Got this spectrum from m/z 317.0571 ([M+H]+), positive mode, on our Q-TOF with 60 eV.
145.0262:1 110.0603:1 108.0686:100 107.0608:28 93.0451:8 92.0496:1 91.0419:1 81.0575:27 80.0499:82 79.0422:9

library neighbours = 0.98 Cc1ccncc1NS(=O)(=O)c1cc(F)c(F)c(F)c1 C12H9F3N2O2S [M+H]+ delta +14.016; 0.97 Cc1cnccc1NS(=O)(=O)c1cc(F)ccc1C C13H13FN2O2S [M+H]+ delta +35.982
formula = C13H11F3N2O2S
smiles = Cc1cnccc1NS(=O)(=O)c1ccc(C(F)(F)F)cc1
